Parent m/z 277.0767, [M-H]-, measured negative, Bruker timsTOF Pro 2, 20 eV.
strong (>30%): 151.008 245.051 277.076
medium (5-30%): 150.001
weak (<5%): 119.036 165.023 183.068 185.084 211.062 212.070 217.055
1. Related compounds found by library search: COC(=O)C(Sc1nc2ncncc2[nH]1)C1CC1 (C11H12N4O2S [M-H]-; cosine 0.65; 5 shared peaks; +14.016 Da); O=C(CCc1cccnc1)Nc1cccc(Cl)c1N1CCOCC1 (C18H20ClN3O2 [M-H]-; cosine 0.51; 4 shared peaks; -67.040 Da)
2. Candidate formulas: C12H14N4O2S (+0.8 ppm), C11H19ClN2O2S (-5.8 ppm), C9H13ClF2N6 (-6.7 ppm), C11H16ClF5 (-7.5 ppm), C8H14N4O7 (-8.2 ppm); 37 CHNOPSFCl formulas within 10 ppm
3. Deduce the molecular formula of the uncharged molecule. C12H14N4O2S
4. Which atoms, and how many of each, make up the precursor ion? C12H13N4O2S-
5. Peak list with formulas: 245.051 C11H9N4OS-; 217.055 C10H9N4S-; 151.008 C5H3N4S-
6. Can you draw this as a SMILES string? COC(=O)CC1(CSc2nc3ncncc3[nH]2)CC1
